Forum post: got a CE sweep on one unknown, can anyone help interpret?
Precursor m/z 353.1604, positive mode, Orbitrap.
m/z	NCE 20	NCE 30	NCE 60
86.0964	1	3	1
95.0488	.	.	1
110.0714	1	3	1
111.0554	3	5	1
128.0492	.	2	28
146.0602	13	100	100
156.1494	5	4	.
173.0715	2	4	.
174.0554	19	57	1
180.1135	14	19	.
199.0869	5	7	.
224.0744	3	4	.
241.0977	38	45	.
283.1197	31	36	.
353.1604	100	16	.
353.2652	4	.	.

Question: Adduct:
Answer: [M+H]+
Question: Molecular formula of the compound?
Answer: C19H20N4O3
Question: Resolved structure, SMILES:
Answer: c12ccccc1nc(C(=O)N1CCOC(c3noc(C(C)C)n3)C1)cc2
